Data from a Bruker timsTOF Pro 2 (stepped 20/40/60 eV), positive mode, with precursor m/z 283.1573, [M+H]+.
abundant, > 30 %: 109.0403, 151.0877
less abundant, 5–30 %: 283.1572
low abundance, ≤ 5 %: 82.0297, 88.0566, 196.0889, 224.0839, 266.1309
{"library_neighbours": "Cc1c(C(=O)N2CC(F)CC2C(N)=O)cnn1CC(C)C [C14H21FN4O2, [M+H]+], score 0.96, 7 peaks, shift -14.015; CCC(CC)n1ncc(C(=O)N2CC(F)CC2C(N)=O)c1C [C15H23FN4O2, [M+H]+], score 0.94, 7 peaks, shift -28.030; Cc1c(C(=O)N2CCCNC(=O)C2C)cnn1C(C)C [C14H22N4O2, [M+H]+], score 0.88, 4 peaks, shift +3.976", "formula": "C13H19FN4O2", "fragments": "266.1309 C13H17FN3O2+", "groups": "amide, pyrrolidine, pyrazole", "smiles": "Cc1c(C(=O)N2CC(F)CC2C(N)=O)cnn1C(C)C"}
